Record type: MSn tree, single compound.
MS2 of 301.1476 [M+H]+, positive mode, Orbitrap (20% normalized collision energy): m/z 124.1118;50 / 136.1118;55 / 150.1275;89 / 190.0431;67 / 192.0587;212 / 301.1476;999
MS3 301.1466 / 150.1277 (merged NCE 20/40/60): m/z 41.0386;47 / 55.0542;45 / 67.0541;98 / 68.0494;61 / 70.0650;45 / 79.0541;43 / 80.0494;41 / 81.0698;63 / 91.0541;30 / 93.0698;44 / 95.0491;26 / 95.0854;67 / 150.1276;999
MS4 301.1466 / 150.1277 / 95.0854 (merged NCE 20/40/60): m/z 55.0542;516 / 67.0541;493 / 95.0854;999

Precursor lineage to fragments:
C16H21N4S+, minus C6H5N3S gives C10H16N+, minus C3H5N gives C7H11+
- Formula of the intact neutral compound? C16H20N4S
- Resolved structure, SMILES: c1nc(N2CC(N3CC4CCCC4C3)C2)c2ccsc2n1
- Which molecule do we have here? 3-{octahydrocyclopenta[c]pyrrol-2-yl}-1-{thieno[2,3-d]pyrimidin-4-yl}azetidine
